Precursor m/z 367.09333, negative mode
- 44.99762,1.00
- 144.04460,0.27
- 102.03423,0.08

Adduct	[M+HCOO]-
Formula	C18H14N2O4
Fragments	102.03423 C7H4N-, 44.99762 CHO2-
Groups	amide, benzene ring
Smiles	O=C(NCc1cc(-c2ccccc2)on1)c1ccc2c(c1)OCO2
Instrument	Orbitrap ID-X
Collision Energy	NCE 60%
